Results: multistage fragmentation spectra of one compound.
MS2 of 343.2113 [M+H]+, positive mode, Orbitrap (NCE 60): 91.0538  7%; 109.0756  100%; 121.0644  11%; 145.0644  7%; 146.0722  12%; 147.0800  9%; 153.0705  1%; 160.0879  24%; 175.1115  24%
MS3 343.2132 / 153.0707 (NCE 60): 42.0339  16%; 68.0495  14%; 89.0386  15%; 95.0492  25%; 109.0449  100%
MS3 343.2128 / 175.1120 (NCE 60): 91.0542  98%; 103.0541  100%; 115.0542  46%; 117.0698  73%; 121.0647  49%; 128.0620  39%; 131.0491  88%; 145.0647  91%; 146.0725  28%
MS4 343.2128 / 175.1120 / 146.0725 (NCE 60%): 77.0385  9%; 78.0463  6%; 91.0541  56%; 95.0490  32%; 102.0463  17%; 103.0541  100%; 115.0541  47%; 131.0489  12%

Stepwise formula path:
C19H27N4O2+, minus C7H12N4O gives C12H15O+, minus C2H5 gives C10H10O+
{"formula": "C19H26N4O2", "smiles": "COc1cccc2c1CCCC(NC(=O)NCCc1cnn(C)c1)C2"}
